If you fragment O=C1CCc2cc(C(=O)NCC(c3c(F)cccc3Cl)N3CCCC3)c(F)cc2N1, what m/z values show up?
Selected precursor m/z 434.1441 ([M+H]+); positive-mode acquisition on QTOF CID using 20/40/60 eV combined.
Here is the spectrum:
mz = 136.056 h = 37 annotation = C8H7FN+
mz = 150.035 h = 22 annotation = C8H5FNO+
mz = 164.051 h = 59 annotation = C9H7FNO+
mz = 192.046 h = 999 annotation = C10H7FNO2+
mz = 363.071 h = 142 annotation = C18H14ClF2N2O2+
mz = 434.145 h = 193 annotation = C22H23ClF2N3O2+
